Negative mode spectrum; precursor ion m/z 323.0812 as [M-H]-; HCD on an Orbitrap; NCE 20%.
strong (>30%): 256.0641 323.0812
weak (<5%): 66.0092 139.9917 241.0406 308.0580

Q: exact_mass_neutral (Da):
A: 324.0892
Q: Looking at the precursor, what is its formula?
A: C13H15N4O4S-
Q: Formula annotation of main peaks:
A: 256.0641 C11H14NO4S-; 139.9917 C4H2N3OS-; 66.0092 C2N3-
Q: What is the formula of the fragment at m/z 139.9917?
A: C4H2N3OS-
Q: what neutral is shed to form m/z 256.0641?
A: C2HN3
Q: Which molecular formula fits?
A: C13H16N4O4S
Q: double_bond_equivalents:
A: 8
Q: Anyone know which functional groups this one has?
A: amide; methoxy; thioether; benzene ring
Q: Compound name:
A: 2-(1H-1,2,3-triazol-5-ylsulfanyl)-N-(3,4,5-trimethoxyphenyl)acetamide
Q: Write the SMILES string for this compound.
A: COc1cc(NC(=O)CSc2cn[nH]n2)cc(OC)c1OC
